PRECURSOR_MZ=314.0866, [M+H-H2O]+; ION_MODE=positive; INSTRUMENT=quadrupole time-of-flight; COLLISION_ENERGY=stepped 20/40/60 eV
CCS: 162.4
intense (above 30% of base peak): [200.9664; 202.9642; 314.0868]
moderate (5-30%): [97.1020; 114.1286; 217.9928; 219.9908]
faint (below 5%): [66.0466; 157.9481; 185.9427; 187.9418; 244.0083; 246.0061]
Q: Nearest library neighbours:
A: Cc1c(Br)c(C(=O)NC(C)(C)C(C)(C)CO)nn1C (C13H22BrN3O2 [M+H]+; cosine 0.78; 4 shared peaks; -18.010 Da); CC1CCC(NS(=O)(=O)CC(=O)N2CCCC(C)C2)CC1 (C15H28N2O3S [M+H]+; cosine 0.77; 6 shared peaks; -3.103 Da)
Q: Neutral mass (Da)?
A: 331.0895
Q: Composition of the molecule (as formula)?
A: C13H22BrN3O2
Q: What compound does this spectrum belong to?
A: 4-bromo-3-ethyl-N-[(3S)-2-hydroxy-2,4-dimethylpentan-3-yl]-1H-pyrazole-5-carboxamide
Q: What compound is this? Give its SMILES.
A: CCc1n[nH]c(C(=O)NC(C(C)C)C(C)(C)O)c1Br
